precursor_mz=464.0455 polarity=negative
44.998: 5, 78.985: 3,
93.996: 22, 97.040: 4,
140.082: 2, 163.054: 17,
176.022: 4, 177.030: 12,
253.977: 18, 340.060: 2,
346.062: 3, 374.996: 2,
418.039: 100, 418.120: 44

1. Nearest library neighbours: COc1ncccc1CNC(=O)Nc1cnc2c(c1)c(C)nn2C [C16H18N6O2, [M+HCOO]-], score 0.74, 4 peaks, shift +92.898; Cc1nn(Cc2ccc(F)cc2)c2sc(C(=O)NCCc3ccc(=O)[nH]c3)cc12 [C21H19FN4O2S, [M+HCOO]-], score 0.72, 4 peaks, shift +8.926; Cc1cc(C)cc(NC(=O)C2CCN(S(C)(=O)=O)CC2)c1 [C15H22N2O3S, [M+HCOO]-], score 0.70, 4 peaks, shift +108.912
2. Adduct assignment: [M+HCOO]-
3. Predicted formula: C16H19Cl2N3O4S
4. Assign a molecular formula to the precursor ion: C17H20Cl2N3O6S-
5. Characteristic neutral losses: CH2O2 (formic acid from the adduct) to 418.039
6. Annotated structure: c1(C=CC(=O)NCC(=O)N2CCN(S(C)(=O)=O)CC2)ccc(Cl)c(Cl)c1
7. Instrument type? Orbitrap ID-X
8. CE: merged NCE 15/20/60
